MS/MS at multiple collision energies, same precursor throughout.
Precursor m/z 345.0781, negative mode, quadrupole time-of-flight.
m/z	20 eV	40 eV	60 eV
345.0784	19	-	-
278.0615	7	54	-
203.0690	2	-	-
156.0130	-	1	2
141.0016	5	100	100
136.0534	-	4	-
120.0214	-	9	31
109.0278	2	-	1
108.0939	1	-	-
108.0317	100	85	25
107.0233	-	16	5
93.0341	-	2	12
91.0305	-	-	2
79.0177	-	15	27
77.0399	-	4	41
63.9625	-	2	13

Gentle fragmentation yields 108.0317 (C3H2N5-) as the main ion, while stronger fragmentation makes 141.0016 (C6H5O2S-) the main ion.
1. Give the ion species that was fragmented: [M-H]-
2. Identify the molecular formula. C14H14N6O3S
3. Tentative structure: O=S(=O)(c1ccccc1)N1CCCC1c1nc(-c2c[nH]nn2)no1
